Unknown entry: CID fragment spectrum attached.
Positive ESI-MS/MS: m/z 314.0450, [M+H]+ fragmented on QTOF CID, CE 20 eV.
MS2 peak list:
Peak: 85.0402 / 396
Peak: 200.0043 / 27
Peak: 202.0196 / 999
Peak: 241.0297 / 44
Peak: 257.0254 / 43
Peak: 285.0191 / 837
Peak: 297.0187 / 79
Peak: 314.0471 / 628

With [M+H]+ as the ion type, we get M = 314.0450 - 1.0073 = 313.0377.
10 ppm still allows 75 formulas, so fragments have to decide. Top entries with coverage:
C12H7N7O2S -1.5 ppm, 100%
C9H5F2N7O4 +2.0 ppm, 100%
C13H13Cl2N3O2 -2.4 ppm, 100%
C11H11N3O6S +2.8 ppm, 100%
Explained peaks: C13H13Cl2N3O2 ties C12H7N7O2S. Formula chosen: C13H13Cl2N3O2 (-2.4 ppm, RDBE 8).
Product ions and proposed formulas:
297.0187 C13H11Cl2N2O2+, loss of ammonia (H3N)
285.0191 C12H11Cl2N2O2+, loss of CH3N
257.0254 C11H11Cl2N2O+, loss of C2H3NO
241.0297 C11H11Cl2N2+, loss of C2H3NO2
202.0196 C9H10Cl2N+, loss of C4H4N2O2
85.0402 C3H5N2O+, loss of C10H9Cl2NO
Final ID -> O=C1NCC(C(=O)N2CCc3c(ccc(Cl)c3Cl)C2)N1 | C13H13Cl2N3O2
